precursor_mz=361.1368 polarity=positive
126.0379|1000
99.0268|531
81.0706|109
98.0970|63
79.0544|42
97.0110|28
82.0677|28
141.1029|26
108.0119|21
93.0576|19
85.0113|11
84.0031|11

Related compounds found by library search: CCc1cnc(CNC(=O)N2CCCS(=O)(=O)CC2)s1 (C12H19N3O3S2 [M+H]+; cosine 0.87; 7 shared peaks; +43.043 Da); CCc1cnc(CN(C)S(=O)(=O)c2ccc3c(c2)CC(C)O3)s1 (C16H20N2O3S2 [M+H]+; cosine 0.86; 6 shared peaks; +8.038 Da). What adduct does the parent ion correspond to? [M+H]+. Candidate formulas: C21H22ClFO2 (+0.8 ppm), C14H24N4O3S2 (+1.5 ppm), C17H15F3N6 (-4.2 ppm), C27H17F (-5.3 ppm); 95 CHNOPSFCl formulas within 10 ppm. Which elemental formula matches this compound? C14H24N4O3S2. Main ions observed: 126.0379 C6H8NS+, 98.0970 C6H12N+, 81.0706 C6H9+, 79.0544 C6H7+. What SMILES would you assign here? n1cc(CC)sc1CNC(=O)NC1CCCCC1NS(C)(=O)=O. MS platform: Bruker timsTOF Pro 2. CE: 60 eV. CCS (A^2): 179.6.
